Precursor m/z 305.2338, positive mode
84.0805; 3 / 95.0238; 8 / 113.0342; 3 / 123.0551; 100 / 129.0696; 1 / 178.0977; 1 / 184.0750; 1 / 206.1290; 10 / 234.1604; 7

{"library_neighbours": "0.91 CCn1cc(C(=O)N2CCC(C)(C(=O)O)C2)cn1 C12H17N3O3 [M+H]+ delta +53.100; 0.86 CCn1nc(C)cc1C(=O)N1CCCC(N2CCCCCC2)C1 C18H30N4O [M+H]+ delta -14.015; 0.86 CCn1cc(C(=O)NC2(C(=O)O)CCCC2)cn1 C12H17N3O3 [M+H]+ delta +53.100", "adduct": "[M+H]+", "neutral_mass": "304.2263", "candidate_formulas": "C17H28N4O (+0.7 ppm), C17H36S2 (+2.2 ppm), C15H33N2O2P (-4.7 ppm); 4 CHNOPSFCl formulas within 5 ppm", "formula": "C17H28N4O", "precursor_ion": "C17H29N4O+", "fragments": "234.1604 C13H20N3O+; 206.1290 C11H16N3O+; 123.0551 C6H7N2O+; 95.0238 C4H3N2O+", "groups": "amide, tertiary amine, piperidine, pyrrolidine, pyrazole", "smiles": "CCn1nccc1C(=O)N1CCCCC1CCN1CCCC1", "name": "1-(1-ETHYL-1H-PYRAZOLE-5-CARBONYL)-2-[2-(PYRROLIDIN-1-YL)ETHYL]PIPERIDINE", "instrument": "Orbitrap ID-X", "collision_energy": "60% (normalized)"}
